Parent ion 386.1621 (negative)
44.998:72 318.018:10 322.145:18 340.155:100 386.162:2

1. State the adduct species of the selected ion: [M+HCOO]-
2. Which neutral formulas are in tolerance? C14H29Cl2N3O2 (+0.6 ppm), C20H23NO4 (+3.5 ppm), C18H20FN5O (-3.8 ppm); 20 CHNOPSFCl formulas within 5 ppm
3. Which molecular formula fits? C20H23NO4
4. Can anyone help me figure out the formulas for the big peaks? 340.155 C20H22NO4-; 322.145 C20H20NO3-
5. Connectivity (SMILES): COc1cc(OC)cc(C(=O)NCC2(O)CCc3ccccc3C2)c1
6. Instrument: Orbitrap ID-X
7. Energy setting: NCE 15%
